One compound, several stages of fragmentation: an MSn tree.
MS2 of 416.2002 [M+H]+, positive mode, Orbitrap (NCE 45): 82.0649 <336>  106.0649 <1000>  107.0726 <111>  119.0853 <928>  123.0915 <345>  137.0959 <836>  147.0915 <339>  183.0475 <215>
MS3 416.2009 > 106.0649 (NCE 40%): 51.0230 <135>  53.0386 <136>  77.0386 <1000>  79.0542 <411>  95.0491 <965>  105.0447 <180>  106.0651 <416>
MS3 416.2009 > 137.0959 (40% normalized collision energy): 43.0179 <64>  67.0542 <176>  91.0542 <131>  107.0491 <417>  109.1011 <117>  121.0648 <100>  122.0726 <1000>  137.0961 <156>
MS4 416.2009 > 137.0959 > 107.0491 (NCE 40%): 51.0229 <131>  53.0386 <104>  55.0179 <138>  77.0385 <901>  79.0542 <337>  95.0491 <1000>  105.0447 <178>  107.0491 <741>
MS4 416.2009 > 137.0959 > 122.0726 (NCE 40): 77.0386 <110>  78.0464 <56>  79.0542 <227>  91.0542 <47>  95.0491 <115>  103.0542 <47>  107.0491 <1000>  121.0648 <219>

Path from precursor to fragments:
C22H30N3O3S+ -(C15H22N2O3S)-> C7H8N+
Neutral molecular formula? C22H29N3O3S. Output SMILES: Cc1cc(C)c(S(=O)(=O)N2CCC(C(=O)NCc3ccc(C)nc3)CC2)c(C)c1.
